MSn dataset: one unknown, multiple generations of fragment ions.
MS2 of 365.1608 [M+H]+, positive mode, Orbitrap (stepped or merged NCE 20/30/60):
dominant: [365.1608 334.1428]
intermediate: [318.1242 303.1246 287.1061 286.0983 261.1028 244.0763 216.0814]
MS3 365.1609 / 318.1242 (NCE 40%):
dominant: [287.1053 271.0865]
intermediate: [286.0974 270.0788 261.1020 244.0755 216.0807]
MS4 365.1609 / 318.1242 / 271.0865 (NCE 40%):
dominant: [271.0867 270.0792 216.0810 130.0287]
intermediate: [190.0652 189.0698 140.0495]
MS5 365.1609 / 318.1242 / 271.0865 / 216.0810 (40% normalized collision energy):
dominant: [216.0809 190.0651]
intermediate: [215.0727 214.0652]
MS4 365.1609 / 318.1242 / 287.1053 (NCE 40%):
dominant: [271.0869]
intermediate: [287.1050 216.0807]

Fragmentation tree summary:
C20H21N4O3+, minus CH5NO gives C19H16N3O2+, minus CH5NO gives C18H11N2O+, minus C2HNO gives C16H10N+
C20H21N4O3+, minus CH5NO gives C19H16N3O2+, minus CH3O gives C18H13N3O+
FORMULA: C20H20N4O3
SMILES: CON=C(N)c1ccc(-c2ccc(-c3ccc(C(N)=NOC)cc3)o2)cc1
